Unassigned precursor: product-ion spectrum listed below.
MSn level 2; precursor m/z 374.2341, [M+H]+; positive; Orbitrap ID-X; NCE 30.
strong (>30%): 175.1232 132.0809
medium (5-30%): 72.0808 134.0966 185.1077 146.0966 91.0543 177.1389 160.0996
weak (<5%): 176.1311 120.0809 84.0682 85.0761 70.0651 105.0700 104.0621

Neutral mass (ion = [M+H]+): 374.2341 - 1.0073 = 373.2268 Da.
How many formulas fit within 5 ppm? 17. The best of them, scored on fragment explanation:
C23H27N5 +0.5 ppm, 100%
C15H31N7O2S +2.2 ppm, 94%
C20H28FN5O -2.6 ppm, 100%
C22H32ClN3 -4.4 ppm, 100%
Equal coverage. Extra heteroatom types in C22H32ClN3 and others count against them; C23H27N5 stands (+0.5 ppm, RDBE 13).
Product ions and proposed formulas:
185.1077 C12H13N2+, loss of C11H15N3
175.1232 C11H15N2+, loss of C12H13N3
134.0966 C9H12N+, loss of C14H16N4
132.0809 C9H10N+, loss of C14H18N4
72.0808 C4H10N+, loss of C19H18N4
Possible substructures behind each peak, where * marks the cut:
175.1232 *N1CCN(Cc2ccccc2)CC1
This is SANT-1 (C23H27N5): Cc1nn(-c2ccccc2)c(C)c1C=NN1CCN(Cc2ccccc2)CC1
Superclass/class: Organoheterocyclic compounds > Azoles > Pyrazoles
